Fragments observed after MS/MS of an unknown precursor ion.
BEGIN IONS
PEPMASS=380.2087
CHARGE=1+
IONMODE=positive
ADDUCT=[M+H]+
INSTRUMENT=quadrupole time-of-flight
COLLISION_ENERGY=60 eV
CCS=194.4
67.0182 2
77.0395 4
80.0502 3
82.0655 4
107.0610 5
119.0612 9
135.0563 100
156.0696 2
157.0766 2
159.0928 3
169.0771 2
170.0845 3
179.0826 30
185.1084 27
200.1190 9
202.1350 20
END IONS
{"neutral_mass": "379.2008", "precursor_ion": "C21H26N5O2+", "fragments": "185.1084 C12H13N2+, 179.0826 C9H11N2O2+, 135.0563 C7H7N2O+", "diagnostic_ions": "77.0395 = phenyl", "formula": "C21H25N5O2", "rdbe": "12", "groups": "amide, benzene ring, piperidine, imidazole, pyrazole", "smiles": "CC1Cc2c(C(=O)N3CCC(c4nc5ccccc5[nH]4)CC3)n[nH]c2C(C)O1"}
